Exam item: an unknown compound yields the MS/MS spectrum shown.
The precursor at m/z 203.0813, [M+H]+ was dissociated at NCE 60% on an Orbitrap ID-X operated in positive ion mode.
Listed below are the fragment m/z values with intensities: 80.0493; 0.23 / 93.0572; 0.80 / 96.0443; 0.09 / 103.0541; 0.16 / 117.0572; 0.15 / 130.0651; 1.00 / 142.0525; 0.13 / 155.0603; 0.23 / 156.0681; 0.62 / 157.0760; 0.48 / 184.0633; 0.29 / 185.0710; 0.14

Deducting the [M+H]+ adduct from the precursor gives 203.0813 - 1.0073 = 202.0740 Da.
Exam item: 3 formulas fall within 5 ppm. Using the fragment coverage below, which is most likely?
C11H10N2O2 -1.0 ppm, 100%
C8H14ClF3 +2.0 ppm, 0%
C6H11ClN6 +3.2 ppm, 24%
The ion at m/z 156.0681 discriminates the candidates: C11H10N2O2 gives C10H8N2+, while C6H11ClN6 offers no subformula.
Most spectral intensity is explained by C11H10N2O2; it sits at -1.0 ppm with RDBE 8.
Working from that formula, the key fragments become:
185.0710 C11H9N2O+, loss of water (H2O)
184.0633 C11H8N2O+, loss of H3O
157.0760 C10H9N2+, loss of formic acid (or H2O + CO) (CH2O2)
156.0681 C10H8N2+, loss of CH3O2
155.0603 C10H7N2+, loss of CH4O2
93.0572 C6H7N+, loss of C5H4NO2
80.0493 C5H6N+, loss of C6H5NO2
Identified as O=C(O)c1cccn1Cc1ccncc1 (molecular formula C11H10N2O2).
